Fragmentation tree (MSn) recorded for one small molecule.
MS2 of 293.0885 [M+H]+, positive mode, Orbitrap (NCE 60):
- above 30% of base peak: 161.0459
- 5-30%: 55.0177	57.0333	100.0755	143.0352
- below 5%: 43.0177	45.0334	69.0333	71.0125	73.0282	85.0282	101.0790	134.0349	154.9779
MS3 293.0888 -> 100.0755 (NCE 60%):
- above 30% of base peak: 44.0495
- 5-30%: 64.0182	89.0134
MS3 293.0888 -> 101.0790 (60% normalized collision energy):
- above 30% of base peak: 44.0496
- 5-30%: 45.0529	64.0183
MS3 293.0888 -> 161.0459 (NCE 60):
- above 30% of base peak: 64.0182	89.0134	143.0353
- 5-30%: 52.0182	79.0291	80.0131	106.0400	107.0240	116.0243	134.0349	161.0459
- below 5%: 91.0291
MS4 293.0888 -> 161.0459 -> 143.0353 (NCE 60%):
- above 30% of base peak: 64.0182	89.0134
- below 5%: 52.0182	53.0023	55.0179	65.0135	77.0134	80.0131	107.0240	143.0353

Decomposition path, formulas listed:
C12H13N4O5+ -(C5H8O4)-> C7H5N4O+ -(H2O)-> C7H3N4+
1. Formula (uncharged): C12H12N4O5
2. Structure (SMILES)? N#Cc1cn(C2OC(CO)C(O)C2O)c2nc[nH]c(=O)c12
3. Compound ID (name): Jaspamycin
